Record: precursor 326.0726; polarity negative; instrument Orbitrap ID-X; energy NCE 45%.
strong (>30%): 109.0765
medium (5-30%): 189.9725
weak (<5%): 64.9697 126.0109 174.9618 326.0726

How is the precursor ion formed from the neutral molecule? [M-H]-. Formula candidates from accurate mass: C11H16ClF2N3O4 (+0.4 ppm), C13H18N3O3PS (-2.4 ppm), C14H18ClN3O2S (-2.9 ppm); 37 CHNOPSFCl formulas within 5 ppm. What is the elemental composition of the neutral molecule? C14H18ClN3O2S. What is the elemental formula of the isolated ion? C14H17ClN3O2S-. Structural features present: sulfonamide; benzene ring; pyrazole; aryl chloride. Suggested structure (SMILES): Cc1nn(CCNS(=O)(=O)c2ccc(Cl)cc2)c(C)c1C. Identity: [(4-chlorophenyl)sulfonyl][2-(3,4,5-trimethylpyrazolyl)ethyl]amine.
